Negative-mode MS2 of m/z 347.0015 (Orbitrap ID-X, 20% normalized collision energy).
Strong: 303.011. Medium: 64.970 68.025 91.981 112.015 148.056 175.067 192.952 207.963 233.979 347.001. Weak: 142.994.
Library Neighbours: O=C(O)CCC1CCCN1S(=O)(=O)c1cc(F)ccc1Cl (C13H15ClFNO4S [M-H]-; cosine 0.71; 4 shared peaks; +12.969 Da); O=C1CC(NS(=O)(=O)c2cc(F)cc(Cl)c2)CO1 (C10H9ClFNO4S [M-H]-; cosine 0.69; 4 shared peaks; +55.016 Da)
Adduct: [M-H]-
Neutral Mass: 348.0095
Candidate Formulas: C9H6F2N6O5S (-0.2 ppm), C9H12ClF3N4OS2 (-1.5 ppm), C11H10ClFN4O4S (-2.2 ppm), C10H17ClO7S2 (-4.7 ppm), C10H7F2N4O6P (+4.7 ppm); 72 CHNOPSFCl formulas within 5 ppm
Formula: C11H10ClFN4O4S
Fragments: 303.011 C10H9ClFN4O2S-; 112.015 C3H2N3O2-; 91.981 CH2NO2S-; 68.025 C2H2N3-; 64.970 HO2S-
Smiles: O=C(O)c1cn(CCNS(=O)(=O)c2ccc(F)c(Cl)c2)nn1
